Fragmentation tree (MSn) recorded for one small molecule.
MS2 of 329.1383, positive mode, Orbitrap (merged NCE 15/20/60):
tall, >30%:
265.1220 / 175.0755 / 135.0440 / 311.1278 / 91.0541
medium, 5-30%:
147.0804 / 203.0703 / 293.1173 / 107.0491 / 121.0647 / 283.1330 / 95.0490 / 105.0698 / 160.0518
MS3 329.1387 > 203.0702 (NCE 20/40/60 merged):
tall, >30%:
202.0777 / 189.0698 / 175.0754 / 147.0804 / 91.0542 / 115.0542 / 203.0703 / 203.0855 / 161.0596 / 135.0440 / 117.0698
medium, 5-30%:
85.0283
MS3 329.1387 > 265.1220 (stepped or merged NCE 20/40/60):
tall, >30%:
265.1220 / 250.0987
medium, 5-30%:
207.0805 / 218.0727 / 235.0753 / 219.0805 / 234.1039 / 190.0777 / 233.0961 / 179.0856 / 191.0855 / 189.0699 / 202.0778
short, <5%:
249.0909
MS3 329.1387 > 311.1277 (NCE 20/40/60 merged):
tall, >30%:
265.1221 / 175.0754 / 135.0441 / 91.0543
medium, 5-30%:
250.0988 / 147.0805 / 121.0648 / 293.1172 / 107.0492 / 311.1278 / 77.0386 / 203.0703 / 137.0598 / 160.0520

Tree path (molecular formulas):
C19H21O5+ -(C7H10O2)-> C12H11O3+
C19H21O5+ -(CH4O3)-> C18H17O2+
C19H21O5+ -(H2O)-> C19H19O4+
Adduct	[M+H]+
Formula	C19H20O5
Smiles	O=C(O)CCC(C(=O)c1ccccc1OC)c1ccccc1OC
